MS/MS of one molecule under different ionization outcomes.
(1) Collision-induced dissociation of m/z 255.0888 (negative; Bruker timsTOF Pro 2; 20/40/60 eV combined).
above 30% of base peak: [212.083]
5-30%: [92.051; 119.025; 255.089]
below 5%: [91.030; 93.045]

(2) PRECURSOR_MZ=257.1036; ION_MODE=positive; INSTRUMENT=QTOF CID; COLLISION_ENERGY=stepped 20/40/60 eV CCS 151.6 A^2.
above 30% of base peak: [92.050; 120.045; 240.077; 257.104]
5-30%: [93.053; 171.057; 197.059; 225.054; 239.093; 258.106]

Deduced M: 256.0961 from 255.0888 as [M-H]-, 256.0963 from 257.1036 as [M+H]+.
formula: C13H12N4O2
fragments: from the [M+H]+ precursor, 240.077 C13H10N3O2+; 239.093 C13H11N4O+; 225.054 C12H7N3O2+; 120.045 C7H6NO+; 92.050 C6H6N+
smiles: Cc1ncccc1C(=O)Nc1cccc(C(N)=O)n1
name: N-(6-carbamoylpyridin-2-yl)-2-methylpyridine-3-carboxamide
